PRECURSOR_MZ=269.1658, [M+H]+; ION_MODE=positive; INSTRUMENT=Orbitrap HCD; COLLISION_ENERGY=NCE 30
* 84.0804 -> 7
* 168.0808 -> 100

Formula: C17H20N2O
Precursor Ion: C17H21N2O+
Fragments: 168.0808 C12H10N+, 84.0804 C5H10N+
Name: 2-(Phenyl(piperidin-4-yloxy)methyl)pyridine
Smiles: c1ccc(C(OC2CCNCC2)c2ccccn2)cc1
